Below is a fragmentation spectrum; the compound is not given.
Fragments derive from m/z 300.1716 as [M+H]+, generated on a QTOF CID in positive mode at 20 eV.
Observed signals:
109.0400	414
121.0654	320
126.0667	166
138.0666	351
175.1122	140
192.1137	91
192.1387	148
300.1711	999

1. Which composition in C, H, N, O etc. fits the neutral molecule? C17H21N3O2
2. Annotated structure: c1cccc(OC)c1CC1CCCN1C(=O)c1cc(C)[nH]n1
3. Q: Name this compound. 3-{2-[(2-methoxyphenyl)methyl]pyrrolidine-1-carbonyl}-5-methyl-1H-pyrazole
